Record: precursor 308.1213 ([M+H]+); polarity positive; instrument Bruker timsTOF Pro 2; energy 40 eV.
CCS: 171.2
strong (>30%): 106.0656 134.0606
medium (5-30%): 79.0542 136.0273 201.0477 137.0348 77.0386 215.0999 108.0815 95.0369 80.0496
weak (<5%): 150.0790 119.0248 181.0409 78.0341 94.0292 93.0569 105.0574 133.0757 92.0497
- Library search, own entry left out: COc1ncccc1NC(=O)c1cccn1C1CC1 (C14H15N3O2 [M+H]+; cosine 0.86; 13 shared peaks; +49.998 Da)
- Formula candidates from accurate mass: C15H15F2N3O2 (+2.6 ppm), C10H16ClF2N7 (+5.4 ppm), C8H20F3N5S2 (+9.1 ppm); 36 CHNOPSFCl formulas within 10 ppm
- Which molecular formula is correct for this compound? C15H15F2N3O2
- Molecular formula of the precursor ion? C15H16F2N3O2+
- Name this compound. 1-cyclopropyl-N-[2-(2,2-difluoroethoxy)pyridin-3-yl]-1H-pyrrole-2-carboxamide
- Annotated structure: O=C(Nc1cccnc1OCC(F)F)c1cccn1C1CC1
